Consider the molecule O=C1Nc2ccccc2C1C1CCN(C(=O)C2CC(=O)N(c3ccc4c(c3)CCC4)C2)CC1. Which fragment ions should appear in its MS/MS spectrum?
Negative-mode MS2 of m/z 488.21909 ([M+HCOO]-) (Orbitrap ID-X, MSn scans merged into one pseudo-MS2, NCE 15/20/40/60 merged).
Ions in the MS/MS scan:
[peak 442.21373 999 <C27H28N3O3-> / peak 283.14488 98 <C17H19N2O2-> / peak 215.11858 969 <C13H15N2O-> / peak 198.09203 51 <C13H12NO-> / peak 186.09206 200 <C12H12NO-> / peak 184.07638 48 <C12H10NO-> / peak 170.06080 45 <C11H8NO-> / peak 158.06094 567 <C10H8NO-> / peak 135.03085 193 / peak 132.08157 51 <C9H10N-> / peak 132.04522 186 <C8H6NO-> / peak 131.03748 406 <C8H5NO-> / peak 110.02451 81 <C5H4NO2-> / peak 107.02515 41 <C5H3N2O-> / peak 98.02453 403 <C4H4NO2-> / peak 52.01913 41 <C3H2N->]
